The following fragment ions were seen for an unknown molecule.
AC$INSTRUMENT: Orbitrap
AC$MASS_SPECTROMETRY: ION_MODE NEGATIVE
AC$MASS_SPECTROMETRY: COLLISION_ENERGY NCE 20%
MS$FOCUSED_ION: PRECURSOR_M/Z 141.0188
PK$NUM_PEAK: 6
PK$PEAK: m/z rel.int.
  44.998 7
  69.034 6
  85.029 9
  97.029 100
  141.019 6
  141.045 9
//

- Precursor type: [M-H]-
- Neutral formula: C6H6O4
- Predicted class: Fatty acids and conjugates
- Biosynthetic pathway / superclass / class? Fatty acids > Fatty Acids and Conjugates > Dicarboxylic acids
- Which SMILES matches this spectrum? O=C(O)C=CC=CC(=O)O
- Exam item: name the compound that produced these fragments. trans,trans-Muconic acid
- Family-level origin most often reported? Nocardiaceae
